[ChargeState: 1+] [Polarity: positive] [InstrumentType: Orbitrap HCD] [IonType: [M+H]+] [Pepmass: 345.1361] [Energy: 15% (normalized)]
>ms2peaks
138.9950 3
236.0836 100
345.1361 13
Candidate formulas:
C11H25ClN4O4S (+0.9 ppm), C19H21ClN2O2 (-1.0 ppm), C17H25FO2S2 (+2.4 ppm); 35 CHNOPSFCl formulas within 5 ppm
What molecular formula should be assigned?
C19H21ClN2O2
Precursor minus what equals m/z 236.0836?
C6H7NO
Tentative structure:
Cc1cc(OCC2CCCN(C(=O)c3ccc(Cl)cc3)C2)ccn1
